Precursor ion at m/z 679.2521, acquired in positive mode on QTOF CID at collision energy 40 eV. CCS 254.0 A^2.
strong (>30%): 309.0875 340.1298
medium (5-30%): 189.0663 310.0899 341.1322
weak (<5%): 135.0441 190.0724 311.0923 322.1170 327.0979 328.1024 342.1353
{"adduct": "[2M+H]+", "formula": "C18H17N3O4", "groups": "amide; methoxy; benzene ring", "smiles": "CNC(=O)c1cccc(OCc2nnc(-c3ccc(OC)cc3)o2)c1"}
